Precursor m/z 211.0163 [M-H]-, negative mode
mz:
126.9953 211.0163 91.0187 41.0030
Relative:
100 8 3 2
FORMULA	C10H9ClO3
FRAGMENTS	126.9953 C6H4ClO-
SMILES	O=C(O)C1(Oc2ccc(Cl)cc2)CC1
INSTRUMENT	Orbitrap ID-X, MSn scans merged into one pseudo-MS2
COLLISION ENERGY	merged NCE 15/20/40/60
